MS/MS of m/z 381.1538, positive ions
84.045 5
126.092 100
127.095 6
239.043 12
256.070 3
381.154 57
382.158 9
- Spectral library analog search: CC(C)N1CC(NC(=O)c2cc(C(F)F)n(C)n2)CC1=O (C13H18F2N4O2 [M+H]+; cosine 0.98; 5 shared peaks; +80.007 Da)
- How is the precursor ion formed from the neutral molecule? [M+H]+
- Candidate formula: C18H19F3N4O2
- Note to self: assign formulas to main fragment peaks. 239.043 C11H6F3N2O+; 126.092 C7H12NO+; 84.045 C4H6NO+
- Write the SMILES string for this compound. CC(C)N1CC(NC(=O)c2cccc(-n3nccc3C(F)(F)F)c2)CC1=O
- MS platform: Bruker timsTOF Pro 2
- Collision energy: 20 eV
- CCS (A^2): 191.6
